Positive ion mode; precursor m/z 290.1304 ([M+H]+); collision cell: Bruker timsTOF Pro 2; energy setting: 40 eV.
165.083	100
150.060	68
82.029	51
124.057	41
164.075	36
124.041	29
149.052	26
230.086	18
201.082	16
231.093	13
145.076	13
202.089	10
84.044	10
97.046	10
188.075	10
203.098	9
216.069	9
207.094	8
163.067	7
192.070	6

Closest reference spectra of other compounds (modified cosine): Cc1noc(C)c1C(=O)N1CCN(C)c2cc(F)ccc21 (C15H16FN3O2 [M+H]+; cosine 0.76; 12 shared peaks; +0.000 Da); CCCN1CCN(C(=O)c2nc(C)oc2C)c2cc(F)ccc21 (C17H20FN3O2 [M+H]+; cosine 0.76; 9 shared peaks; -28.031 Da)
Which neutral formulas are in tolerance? C15H16FN3O2 (+1.6 ppm), C7H20FN5O4S (+3.9 ppm), C8H21F2N5S2 (+8.6 ppm), C9H21ClFN3O4 (+9.2 ppm); 25 CHNOPSFCl formulas within 10 ppm
Identify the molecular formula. C15H16FN3O2
Structure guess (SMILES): c1cc2c(cc1F)N(C(=O)c1c(C)noc1C)CCN2C
